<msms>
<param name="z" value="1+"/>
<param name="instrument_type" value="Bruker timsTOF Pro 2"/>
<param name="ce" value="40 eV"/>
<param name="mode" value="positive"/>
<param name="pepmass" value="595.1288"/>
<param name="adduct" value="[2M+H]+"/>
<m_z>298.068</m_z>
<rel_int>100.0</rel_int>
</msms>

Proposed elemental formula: C12H15N3O2S2.
